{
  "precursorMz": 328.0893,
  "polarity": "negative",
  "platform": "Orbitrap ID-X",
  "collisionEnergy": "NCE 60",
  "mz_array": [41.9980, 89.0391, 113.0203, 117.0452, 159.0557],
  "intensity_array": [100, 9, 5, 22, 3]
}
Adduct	[M-H]-
Formula	C17H13F2N3O2
Rdbe	12
Groups	amide; benzene ring; aryl fluoride
Smiles	O=C(NCCc1nnc(-c2ccccc2)o1)c1ccc(F)c(F)c1
